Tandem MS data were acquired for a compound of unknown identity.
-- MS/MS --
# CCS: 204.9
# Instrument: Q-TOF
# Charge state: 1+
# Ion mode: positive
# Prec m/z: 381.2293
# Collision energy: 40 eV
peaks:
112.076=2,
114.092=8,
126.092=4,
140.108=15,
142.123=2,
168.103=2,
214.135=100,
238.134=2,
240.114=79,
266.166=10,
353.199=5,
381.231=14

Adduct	[M+H]+
Neutral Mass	380.2212
Precursor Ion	C22H29N4O2+
Fragments	353.199 C20H25N4O2+; 266.166 C17H20N3+; 240.114 C14H14N3O+; 214.135 C13H16N3+; 140.108 C8H14NO+; 126.092 C7H12NO+; 114.092 C6H12NO+
Neutral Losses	C2H4 (ethylene) to 353.199
Formula	C22H28N4O2
Rdbe	11
Groups	amide; tertiary amine; benzene ring; morpholine; imidazole
Smiles	C1CCc2cnc(-c3ccc(NC(=O)C4(N5CCOCC5)CCC4)cc3)n2C1
